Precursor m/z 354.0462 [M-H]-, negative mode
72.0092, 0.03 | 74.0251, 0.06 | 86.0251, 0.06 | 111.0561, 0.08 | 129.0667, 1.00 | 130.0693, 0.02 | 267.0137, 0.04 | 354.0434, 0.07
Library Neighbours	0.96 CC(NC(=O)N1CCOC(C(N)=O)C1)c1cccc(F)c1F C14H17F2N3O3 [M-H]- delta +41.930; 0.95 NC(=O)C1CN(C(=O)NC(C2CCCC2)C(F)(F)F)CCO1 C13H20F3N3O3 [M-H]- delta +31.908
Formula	C14H18BrN3O3
Fragments	267.0137 C11H12BrN2O-; 129.0667 C5H9N2O2-; 111.0561 C5H7N2O-; 86.0251 C3H4NO2-; 74.0251 C2H4NO2-; 72.0092 C2H2NO2-
Groups	amide, urea, benzene ring, morpholine, aryl bromide
Smiles	CC(NC(=O)N1CCOC(C(N)=O)C1)c1ccc(Br)cc1
Name	N4-[(1R)-1-(4-bromophenyl)ethyl]morpholine-2,4-dicarboxamide
Instrument	Bruker timsTOF Pro 2
Collision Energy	stepped 20/40/60 eV
Ccs	175.7
